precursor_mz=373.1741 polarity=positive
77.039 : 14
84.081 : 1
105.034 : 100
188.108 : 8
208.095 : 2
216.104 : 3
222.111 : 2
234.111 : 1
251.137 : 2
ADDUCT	[M+H]+
FORMULA	C18H23F3N2O3
FRAGMENTS	188.108 C9H15FNO2+, 105.034 C7H5O+, 77.039 C6H5+
DIAGNOSTIC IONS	105.034 = benzoyl; 77.039 = phenyl
SMILES	CCC(NC(=O)C1CCCN(C(=O)c2ccccc2)C1)C(O)C(F)(F)F
NAME	1-benzoyl-N-(1,1,1-trifluoro-2-hydroxypentan-3-yl)piperidine-3-carboxamide
INSTRUMENT	Bruker timsTOF Pro 2
COLLISION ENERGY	40 eV
CCS	181.8
